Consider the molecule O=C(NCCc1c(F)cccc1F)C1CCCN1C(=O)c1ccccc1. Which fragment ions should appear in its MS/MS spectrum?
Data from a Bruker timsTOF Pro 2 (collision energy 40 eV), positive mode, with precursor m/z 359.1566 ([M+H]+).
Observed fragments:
big peaks (>30%): 105.0344
mid-size peaks (5-30%): 174.0924, 77.0390
Ion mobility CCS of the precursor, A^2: 180.3
